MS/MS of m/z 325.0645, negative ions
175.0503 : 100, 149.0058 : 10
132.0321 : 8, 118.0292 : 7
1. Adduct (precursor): [M-H]-
2. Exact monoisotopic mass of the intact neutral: 326.0725
3. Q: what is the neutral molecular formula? C17H14N2O3S
4. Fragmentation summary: 175.0503 C9H7N2O2-; 149.0058 C8H5OS-; 132.0321 C7H4N2O-; 118.0292 C7H4NO-
5. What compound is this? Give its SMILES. c1ccoc1-c1ccc(C(O)CNc2nc3ccccc3o2)s1
6. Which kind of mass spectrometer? Orbitrap ID-X
7. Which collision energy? NCE 30
